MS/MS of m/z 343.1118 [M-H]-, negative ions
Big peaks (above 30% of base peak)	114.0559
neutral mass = 344.1184
candidate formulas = C15H18F2N2O5 (+2.0 ppm), C13H15F3N6O2 (-5.2 ppm), C12H25ClN2O5S (+5.2 ppm), C18H20F4S (-9.0 ppm); 83 CHNOPSFCl formulas within 10 ppm
formula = C15H18F2N2O5
fragments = 114.0559 C5H8NO2-
smiles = OC(=O)C1CCN(C(=O)NCc2ccc(OC)c(OC(F)F)c2)C1
name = 1-({[3-(difluoromethoxy)-4-methoxyphenyl]methyl}carbamoyl)pyrrolidine-3-carboxylic acid
instrument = Bruker timsTOF Pro 2
collision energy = 60 eV
ccs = 169.6
